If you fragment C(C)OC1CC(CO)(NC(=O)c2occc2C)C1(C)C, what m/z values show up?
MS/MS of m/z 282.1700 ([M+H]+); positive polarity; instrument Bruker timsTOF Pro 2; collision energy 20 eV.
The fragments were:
<5%: m/z 136.076, 175.113
5-30%: m/z 83.086, 93.071, 110.097, 168.066, 236.129
>30%: m/z 109.029, 111.081, 126.056, 218.119, 282.171
